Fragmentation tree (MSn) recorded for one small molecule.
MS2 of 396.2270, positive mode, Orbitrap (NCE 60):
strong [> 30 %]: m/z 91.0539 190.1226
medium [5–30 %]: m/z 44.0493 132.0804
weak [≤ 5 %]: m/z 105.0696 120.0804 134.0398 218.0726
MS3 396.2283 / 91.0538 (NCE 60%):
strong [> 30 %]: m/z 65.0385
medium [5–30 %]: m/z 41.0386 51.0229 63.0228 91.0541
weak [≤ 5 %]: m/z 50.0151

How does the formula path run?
C23H30N3O3+, minus C16H23N3O3 gives C7H7+
Adduct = [M+H]+
Formula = C23H29N3O3
Smiles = CC(NC(=O)C(c1ccccc1)N1CCC(O)CC1)C(=O)NCc1ccccc1
